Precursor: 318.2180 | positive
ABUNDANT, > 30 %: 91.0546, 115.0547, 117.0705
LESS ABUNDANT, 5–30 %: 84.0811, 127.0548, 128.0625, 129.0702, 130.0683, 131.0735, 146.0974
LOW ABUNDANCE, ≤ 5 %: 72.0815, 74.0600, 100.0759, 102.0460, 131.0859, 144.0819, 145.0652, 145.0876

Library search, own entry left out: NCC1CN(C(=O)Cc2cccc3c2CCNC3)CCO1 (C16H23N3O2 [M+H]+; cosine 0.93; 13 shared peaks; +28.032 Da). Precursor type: [M+H]+. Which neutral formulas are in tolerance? C11H27N9S (-0.9 ppm), C18H27N3O2 (+1.2 ppm), C8H25F2N9O2 (+2.5 ppm), C13H28ClN7 (+3.9 ppm), C16H26F3N3 (+9.0 ppm); 12 CHNOPSFCl formulas within 10 ppm. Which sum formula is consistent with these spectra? C18H27N3O2. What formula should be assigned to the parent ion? C18H28N3O2+. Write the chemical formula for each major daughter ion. 117.0705 C9H9+; 115.0547 C9H7+; 91.0546 C7H7+. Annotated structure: N(C)(C)CC1CN(C(=O)Cc2cccc3c2CCNC3)CCO1. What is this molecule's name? 1-{2-[(dimethylamino)methyl]morpholin-4-yl}-2-(1,2,3,4-tetrahydroisoquinolin-5-yl)ethan-1-one. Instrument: Bruker timsTOF Pro 2. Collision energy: 60 eV. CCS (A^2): 170.2.
